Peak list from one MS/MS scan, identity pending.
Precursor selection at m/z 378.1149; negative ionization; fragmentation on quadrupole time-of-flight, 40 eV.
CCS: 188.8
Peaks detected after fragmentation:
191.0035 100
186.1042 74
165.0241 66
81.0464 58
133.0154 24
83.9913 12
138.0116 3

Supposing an [M-H]- ion, M works out to 378.1149 + 1.0073 = 379.1222 Da.
Formula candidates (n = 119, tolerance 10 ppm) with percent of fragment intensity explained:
C13H20F2N5O4P +0.2 ppm, 100%
C14H20ClF2N5O3 -0.3 ppm, 100%
C15H26NO6PS +0.9 ppm, 100%
C12H16F3N7O4 +1.6 ppm, 100%
C18H17N7OS +1.7 ppm, 100%
Fragment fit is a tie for C18H17N7OS and C12H16F3N7O4. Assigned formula C18H17N7OS (+1.7 ppm, RDBE 14).
Explaining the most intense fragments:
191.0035 C7H3N4OS-, loss of C11H13N3
186.1042 C11H12N3-, loss of C7H4N4OS
165.0241 C6H5N4S-, loss of C12H11N3O
83.9913 C3H2NS-, loss of C15H14N6O
81.0464 C4H5N2-, loss of C14H11N5OS
Structural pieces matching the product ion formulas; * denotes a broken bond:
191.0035 *C(=O)Nc1c[nH]nc1-c1nccs1
186.1042 *N(Cc1ccccc1)Cc1cc[nH]n1
165.0241 *Nc1c[nH]nc1-c1nccs1
83.9913 *c1nccs1
With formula C18H17N7OS, the structure that explains the spectrum is O=C(Nc1c[nH]nc1-c1nccs1)N(Cc1ccccc1)Cc1cc[nH]n1.
